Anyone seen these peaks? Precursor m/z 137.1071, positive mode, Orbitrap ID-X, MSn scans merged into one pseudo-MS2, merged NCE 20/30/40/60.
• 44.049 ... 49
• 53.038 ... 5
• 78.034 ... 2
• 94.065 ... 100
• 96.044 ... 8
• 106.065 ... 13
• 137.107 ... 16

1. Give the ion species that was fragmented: [M+H]+
2. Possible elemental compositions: C8H12N2 (-1.7 ppm)
3. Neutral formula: C8H12N2
4. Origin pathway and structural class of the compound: Alkaloids > Nicotinic acid alkaloids
5. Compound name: betahistine
6. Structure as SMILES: n1ccccc1CCNC
7. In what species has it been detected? Caenorhabditis elegans
